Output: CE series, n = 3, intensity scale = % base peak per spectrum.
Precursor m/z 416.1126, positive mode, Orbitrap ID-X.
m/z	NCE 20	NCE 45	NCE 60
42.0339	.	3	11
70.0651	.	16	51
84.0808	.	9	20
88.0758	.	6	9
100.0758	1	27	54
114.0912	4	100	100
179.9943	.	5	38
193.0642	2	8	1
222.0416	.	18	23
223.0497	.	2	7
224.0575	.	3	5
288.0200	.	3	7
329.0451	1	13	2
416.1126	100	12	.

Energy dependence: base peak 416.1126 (C17H26N3O3S3+) at low CE -> 114.0912 (C6H12NO+) at high CE.
State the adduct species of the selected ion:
[M+H]+
Fragment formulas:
329.0451 C13H17N2O2S3+; 222.0416 C11H12NS2+; 179.9943 C8H6NS2+; 114.0912 C6H12NO+; 100.0758 C5H10NO+; 84.0808 C5H10N+; 70.0651 C4H8N+; 42.0339 C2H4N+
Formula:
C17H25N3O3S3
Propose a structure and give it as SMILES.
CC(C)Cc1csc(-c2csc(S(=O)(=O)NCCN3CCOCC3)c2)n1
Identity:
4-[4-(2-METHYLPROPYL)-1,3-THIAZOL-2-YL]-N-[2-(MORPHOLIN-4-YL)ETHYL]THIOPHENE-2-SULFONAMIDE
